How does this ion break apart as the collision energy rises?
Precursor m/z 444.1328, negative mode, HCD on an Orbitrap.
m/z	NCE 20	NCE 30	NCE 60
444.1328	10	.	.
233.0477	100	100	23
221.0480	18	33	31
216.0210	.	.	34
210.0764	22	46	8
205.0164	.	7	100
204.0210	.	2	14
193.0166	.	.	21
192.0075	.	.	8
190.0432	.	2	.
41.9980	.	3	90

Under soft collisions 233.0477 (C12H10ClN2O-) leads; under hard collisions 205.0164 (C10H6ClN2O-) leads.
Adduct	[M-H]-
Fragments	233.0477 C12H10ClN2O-, 221.0480 C11H10ClN2O-, 210.0764 C10H12NO4-, 205.0164 C10H6ClN2O-, 193.0166 C9H6ClN2O-, 41.9980 CNO-
Formula	C22H24ClN3O5
Smiles	COc1cc(C(=O)N2CCC3(CC2)NC(=O)c2ccc(Cl)cc2N3)cc(OC)c1OC
Name	7'-CHLORO-1-(3,4,5-TRIMETHOXYBENZOYL)-3',4'-DIHYDRO-1'H-SPIRO[PIPERIDINE-4,2'-QUINAZOLIN]-4'-ONE
